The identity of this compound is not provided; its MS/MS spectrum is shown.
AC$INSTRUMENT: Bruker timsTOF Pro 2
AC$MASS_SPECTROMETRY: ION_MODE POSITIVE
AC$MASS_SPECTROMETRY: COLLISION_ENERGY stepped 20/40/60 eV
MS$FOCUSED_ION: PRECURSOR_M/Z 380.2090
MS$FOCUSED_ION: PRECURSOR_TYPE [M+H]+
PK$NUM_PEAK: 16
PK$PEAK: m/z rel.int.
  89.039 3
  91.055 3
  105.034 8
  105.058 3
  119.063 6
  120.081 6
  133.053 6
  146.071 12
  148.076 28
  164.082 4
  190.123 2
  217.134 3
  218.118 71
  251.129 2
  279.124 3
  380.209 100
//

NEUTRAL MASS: 379.2008
PRECURSOR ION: C21H26N5O2+
FRAGMENTS: 218.118 C13H16NO2+; 148.076 C9H10NO+; 146.071 C8H8N3+
DIAGNOSTIC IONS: 105.034 = benzoyl; 91.055 = benzyl/tropylium
FORMULA: C21H25N5O2
RDBE: 12
GROUPS: amide; benzene ring; pyrimidine
SMILES: Cc1[nH]c2ncnc(NC(=O)c3ccc(CN(C)C(=O)C(C)C)cc3)c2c1C
